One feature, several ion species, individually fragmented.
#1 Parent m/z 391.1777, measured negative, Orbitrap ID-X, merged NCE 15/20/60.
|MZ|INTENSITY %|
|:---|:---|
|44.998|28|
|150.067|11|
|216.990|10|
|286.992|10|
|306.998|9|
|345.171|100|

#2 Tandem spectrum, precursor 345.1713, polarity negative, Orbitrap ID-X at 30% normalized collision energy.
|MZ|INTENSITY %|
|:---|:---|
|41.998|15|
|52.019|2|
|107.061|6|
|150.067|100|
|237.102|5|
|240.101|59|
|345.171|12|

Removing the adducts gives 346.1795 from 391.1777 as [M+HCOO]-; 346.1786 from 345.1713 as [M-H]-.
Formula: C21H22N4O
Fragments: from the [M+HCOO]- precursor, 345.171 C21H21N4O-, 150.067 C7H8N3O-
Smiles: Cc1ccc(CC(NC(=O)c2n[nH]c3c2CCC3)c2ccccn2)cc1
